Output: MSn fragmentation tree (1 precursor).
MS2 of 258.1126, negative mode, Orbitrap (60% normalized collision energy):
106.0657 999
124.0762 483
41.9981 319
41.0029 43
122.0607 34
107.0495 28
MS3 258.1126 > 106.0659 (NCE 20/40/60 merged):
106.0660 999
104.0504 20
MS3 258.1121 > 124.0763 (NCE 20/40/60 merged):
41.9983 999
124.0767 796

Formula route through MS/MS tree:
C15H16NO3- -(C8H8O3)-> C7H8N-
C15H16NO3- -(C8H6O2)-> C7H10NO-
Ionized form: [M-H]-. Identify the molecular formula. C15H17NO3. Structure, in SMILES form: Cc1ccc(NC(=O)C2C3CCCC32)cc1C(=O)O.
